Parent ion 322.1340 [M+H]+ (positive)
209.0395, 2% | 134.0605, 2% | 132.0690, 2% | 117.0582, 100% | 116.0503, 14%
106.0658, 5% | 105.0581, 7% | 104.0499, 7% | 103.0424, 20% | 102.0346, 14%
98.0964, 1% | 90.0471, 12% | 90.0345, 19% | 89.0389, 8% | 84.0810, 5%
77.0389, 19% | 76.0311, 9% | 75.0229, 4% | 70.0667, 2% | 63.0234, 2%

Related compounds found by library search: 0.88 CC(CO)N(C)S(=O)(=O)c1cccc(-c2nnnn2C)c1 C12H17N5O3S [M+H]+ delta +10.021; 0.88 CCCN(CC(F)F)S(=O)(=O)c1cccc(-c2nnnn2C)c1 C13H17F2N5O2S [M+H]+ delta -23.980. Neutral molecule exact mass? 321.1259. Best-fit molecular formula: C14H19N5O2S. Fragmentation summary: 84.0810 C5H10N+, 77.0389 C6H5+, 76.0311 C6H4+, 75.0229 C6H3+. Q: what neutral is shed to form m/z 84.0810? C9H10N4O2S. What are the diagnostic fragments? 77.0389 = phenyl. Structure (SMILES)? C=C(C)CN(CC)S(=O)(=O)c1cccc(-c2nnnn2C)c1. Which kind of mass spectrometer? Bruker timsTOF Pro 2. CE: 60 eV. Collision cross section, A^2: 176.3.
